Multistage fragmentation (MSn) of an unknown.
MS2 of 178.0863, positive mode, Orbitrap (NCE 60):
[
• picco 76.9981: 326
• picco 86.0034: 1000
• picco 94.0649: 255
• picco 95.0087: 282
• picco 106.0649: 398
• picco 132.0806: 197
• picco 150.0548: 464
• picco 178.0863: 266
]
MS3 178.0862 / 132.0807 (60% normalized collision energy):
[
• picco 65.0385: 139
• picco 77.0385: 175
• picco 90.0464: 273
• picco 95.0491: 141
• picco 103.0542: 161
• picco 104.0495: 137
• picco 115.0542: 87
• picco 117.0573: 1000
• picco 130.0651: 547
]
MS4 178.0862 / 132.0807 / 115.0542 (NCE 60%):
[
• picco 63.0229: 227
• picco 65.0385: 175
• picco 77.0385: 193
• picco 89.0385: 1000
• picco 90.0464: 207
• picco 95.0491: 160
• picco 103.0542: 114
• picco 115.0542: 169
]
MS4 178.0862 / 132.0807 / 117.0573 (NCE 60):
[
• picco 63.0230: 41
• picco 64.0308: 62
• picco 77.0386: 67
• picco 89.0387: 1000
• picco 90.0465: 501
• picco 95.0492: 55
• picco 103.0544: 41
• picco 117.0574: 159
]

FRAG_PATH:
C10H12NO2+, minus CH2O2 gives C9H10N+, minus H3N gives C9H7+
C10H12NO2+, minus CH2O2 gives C9H10N+, minus CH3 gives C8H7N+
adduct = [M+H]+
formula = C10H11NO2
name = 5,6,7,8-Tetrahydroquinoline-4-carboxylic acid
smiles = O=C(O)c1ccnc2c1CCCC2
